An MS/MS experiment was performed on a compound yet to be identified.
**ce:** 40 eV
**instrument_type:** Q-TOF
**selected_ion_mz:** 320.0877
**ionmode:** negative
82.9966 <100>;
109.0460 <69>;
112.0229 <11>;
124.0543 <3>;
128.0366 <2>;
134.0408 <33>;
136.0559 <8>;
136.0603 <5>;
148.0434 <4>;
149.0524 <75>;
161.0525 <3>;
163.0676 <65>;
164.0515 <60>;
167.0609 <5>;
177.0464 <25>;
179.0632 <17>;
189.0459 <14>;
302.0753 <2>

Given [M-H]-, one obtains M = 320.0877 + 1.0073 = 321.0950 Da.
Formula: C15H16FN3O2S, +0.8 ppm, RDBE 9 (one of 61 candidates at 10 ppm).
MS2 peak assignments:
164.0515 C9H7FNO-, loss of C6H8N2OS
163.0676 C9H8FN2-, loss of C6H7NO2S
149.0524 C8H6FN2-, loss of C7H9NO2S
109.0460 C7H6F-, loss of C8H9N3O2S
82.9966 C4H3S-, loss of C11H12FN3O2
Interpreted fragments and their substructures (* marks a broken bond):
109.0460 *c1cc(*)c(C)c(F)c1
82.9966 *c1cccs1
Solution: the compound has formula C15H16FN3O2S and SMILES Cc1c(F)cc(C(N)=O)cc1NCC(=O)NCc1cccs1.
